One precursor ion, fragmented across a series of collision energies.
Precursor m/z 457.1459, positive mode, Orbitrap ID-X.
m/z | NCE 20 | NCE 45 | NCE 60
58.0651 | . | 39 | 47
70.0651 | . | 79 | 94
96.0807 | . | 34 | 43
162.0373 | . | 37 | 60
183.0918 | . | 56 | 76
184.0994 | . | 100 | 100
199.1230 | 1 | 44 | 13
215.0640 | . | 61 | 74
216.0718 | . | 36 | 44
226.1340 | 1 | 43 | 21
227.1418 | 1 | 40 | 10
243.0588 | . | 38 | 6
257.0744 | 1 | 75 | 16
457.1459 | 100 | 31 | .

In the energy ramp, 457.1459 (C23H26ClN4O2S+) starts as the base peak and 184.0994 (C12H12N2+) ends as it.
Adduct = [M+H]+
Fragments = 257.0744 C14H13N2OS+; 243.0588 C13H11N2OS+; 226.1340 C14H16N3+; 216.0718 C12H12N2S+; 215.0640 C12H11N2S+; 199.1230 C13H15N2+; 184.0994 C12H12N2+; 183.0918 C12H11N2+
Formula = C23H25ClN4O2S
Smiles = COc1ccc(NC(=O)CSC2=NC3(CCN(C)CC3)N=C2c2ccccc2)cc1Cl
